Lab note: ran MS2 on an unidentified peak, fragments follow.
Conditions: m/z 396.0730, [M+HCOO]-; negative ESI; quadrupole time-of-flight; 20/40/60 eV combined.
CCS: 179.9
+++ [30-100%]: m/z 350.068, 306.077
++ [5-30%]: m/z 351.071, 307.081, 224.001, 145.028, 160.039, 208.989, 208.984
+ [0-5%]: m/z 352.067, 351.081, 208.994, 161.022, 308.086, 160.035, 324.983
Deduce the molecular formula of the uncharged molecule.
C14H16F3NO4S
Putative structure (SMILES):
O=C(O)CCC1CCCN1S(=O)(=O)c1cccc(C(F)(F)F)c1
Name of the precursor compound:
3-{1-[3-(trifluoromethyl)benzenesulfonyl]pyrrolidin-2-yl}propanoic acid
